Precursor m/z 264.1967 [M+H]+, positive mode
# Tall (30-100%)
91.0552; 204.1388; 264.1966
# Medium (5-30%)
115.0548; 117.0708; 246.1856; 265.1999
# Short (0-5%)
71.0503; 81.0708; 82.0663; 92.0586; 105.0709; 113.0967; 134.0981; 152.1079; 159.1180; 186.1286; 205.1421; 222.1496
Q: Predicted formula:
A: C16H25NO2
Q: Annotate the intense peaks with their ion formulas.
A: 246.1856 C16H24NO+, 204.1388 C13H18NO+, 186.1286 C13H16N+, 117.0708 C9H9+, 115.0548 C9H7+, 91.0552 C7H7+
Q: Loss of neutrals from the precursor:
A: H2O (water) to 246.1856
Q: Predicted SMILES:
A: CC(C)OC1CC(NCC(O)Cc2ccccc2)C1
Q: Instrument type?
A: Bruker timsTOF Pro 2
Q: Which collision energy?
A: 20/40/60 eV combined
